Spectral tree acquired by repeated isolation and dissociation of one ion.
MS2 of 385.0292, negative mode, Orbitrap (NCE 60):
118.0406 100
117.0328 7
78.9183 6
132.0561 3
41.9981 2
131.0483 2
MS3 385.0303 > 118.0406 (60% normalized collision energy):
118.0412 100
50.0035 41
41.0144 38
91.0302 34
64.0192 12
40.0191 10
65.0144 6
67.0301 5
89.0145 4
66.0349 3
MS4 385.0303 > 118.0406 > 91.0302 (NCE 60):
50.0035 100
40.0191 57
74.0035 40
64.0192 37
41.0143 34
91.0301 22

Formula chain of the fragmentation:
C17H14BrN4O2- -(C11H10BrNO2)-> C6H4N3- -(CHN)-> C5H3N2-
1. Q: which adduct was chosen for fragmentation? [M-H]-
2. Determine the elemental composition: C17H15BrN4O2
3. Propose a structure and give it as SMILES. C1(c2ccc(Br)cc2)CN(C(=O)c2ccc3[nH]cnc3n2)CCO1
4. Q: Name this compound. 2-(4-bromophenyl)-4-{3H-imidazo[4,5-b]pyridine-5-carbonyl}morpholine
